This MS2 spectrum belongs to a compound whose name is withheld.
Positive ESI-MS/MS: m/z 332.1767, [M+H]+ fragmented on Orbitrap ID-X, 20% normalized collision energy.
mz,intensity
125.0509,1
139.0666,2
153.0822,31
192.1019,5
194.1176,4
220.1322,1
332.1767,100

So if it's [M+H]+, the molecule itself is 332.1767 - 1.0073 = 331.1694 Da.
17 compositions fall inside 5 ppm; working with C18H22FN3O2 (-0.5 ppm; RDBE 9).
Proposed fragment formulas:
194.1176 C11H16NO2+, loss of C7H7FN2
192.1019 C11H14NO2+, loss of C7H9FN2
153.0822 C8H10FN2+, loss of C10H13NO2
Match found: C18H22FN3O2 / COc1cc(OC)cc(N2CCCN(c3cccc(F)n3)CC2)c1
